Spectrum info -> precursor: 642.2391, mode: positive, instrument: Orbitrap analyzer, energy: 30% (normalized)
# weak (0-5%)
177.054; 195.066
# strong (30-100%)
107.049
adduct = [M+NH4]+
neutral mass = 624.2054
candidate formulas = C29H36O15 (-0.2 ppm), C25H33ClN8O9 (-1.0 ppm), C18H37F4N4O13P (+3.5 ppm); 458 CHNOPSFCl formulas within 5 ppm
formula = C29H36O15
fragments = 107.049 C7H7O+
rdbe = 12
name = Bletilloside A
smiles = COc1cc(C=CC(=O)OCc2ccc(OC3OC(CO)C(O)C(O)C3O)cc2)ccc1OC1OC(CO)C(O)C(O)C1O
